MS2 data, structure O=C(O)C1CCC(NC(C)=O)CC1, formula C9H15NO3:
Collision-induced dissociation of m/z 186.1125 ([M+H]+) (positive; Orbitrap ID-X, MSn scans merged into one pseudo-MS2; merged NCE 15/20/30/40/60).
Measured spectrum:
43.0177 (9, C2H3O+), 44.0131 (15, CH2NO+), 53.0385 (3, C4H5+), 55.0541 (18, C4H7+), 60.0442 (24, C2H6NO+), 79.0540 (14, C6H7+), 81.0697 (36, C6H9+), 83.0854 (11, C6H11+), 108.0806 (2, C7H10N+), 109.0646 (3, C7H9O+), 126.0912 (100, C7H12NO+), 127.0752 (5, C7H11O2+), 140.1069 (11, C8H14NO+), 186.1125 (25, C9H16NO3+)
